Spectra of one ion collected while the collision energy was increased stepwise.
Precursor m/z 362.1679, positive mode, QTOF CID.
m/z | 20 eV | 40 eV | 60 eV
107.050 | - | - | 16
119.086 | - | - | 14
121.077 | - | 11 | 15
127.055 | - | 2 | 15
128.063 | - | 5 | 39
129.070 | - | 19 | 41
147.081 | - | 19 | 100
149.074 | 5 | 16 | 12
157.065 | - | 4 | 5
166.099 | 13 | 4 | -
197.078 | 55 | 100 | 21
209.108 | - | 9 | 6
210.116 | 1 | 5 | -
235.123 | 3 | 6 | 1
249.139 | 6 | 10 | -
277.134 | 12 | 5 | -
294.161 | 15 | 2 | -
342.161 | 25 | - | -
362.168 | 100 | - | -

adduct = [M+H]+
fragments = 342.161 C19H21FN3O2+, 197.078 C11H11F2O+
formula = C19H21F2N3O2
smiles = Cn1cc(C2CC2C(=O)NC2CCCc3cc(OC(F)F)ccc32)cn1
